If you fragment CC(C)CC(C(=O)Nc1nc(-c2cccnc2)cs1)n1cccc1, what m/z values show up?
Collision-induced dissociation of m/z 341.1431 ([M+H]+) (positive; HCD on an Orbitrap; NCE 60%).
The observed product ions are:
# ProductMz;RelativeIntensity;annotation
246.1061;0.14;C13H16N3S+
232.0540;0.04;C11H10N3OS+
204.0589;0.06;C10H10N3S+
204.0227;0.34;C9H6N3OS+
190.0434;0.03;C9H8N3S+
178.0434;0.24;C8H8N3S+
177.0356;0.04;C8H7N3S+
136.1120;0.10;C9H14N+
136.0215;0.04;
94.0649;0.49;C6H8N+
80.0493;1.00;C5H6N+
68.0493;0.03;C4H6N+
